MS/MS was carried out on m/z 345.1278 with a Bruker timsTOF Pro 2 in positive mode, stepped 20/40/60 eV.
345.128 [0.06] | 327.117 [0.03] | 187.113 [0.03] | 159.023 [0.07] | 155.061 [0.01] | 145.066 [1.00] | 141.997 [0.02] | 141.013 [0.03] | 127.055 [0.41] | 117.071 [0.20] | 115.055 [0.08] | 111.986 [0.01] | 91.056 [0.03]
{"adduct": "[M+H]+", "formula": "C18H20N2O3S", "diagnostic_ions": "91.056 = benzyl/tropylium", "smiles": "CC(C)c1ccc(C2CC2C(=O)NCc2nc(C(=O)O)cs2)cc1"}
